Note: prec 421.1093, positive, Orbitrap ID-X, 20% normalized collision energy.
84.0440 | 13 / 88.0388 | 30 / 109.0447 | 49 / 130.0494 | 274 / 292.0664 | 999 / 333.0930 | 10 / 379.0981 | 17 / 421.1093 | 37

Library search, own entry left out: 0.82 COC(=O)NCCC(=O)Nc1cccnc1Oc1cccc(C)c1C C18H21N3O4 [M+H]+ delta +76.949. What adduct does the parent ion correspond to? [M+H]+. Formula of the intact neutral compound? C17H17FN6O4S. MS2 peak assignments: 292.0664 C12H11FN5OS+; 130.0494 C5H8NO3+; 109.0447 C7H6F+. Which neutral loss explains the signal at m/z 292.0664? C5H7NO3. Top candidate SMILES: C(CSc1nc2c(=O)[nH]c(N)nc2n1Cc1ccc(F)cc1)(NC(C)=O)C(=O)O.
